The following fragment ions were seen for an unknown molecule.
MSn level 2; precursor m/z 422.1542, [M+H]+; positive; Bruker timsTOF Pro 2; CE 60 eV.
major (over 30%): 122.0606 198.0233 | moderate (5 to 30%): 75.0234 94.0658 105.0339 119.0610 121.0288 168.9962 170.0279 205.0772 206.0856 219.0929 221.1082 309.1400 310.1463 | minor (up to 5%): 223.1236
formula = C23H23N3O3S
groups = amide, aniline nitrogen, sulfonamide, benzene ring
smiles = CNS(=O)(=O)c1cccc(C(=O)Nc2ccccc2N2CCc3ccccc3C2)c1
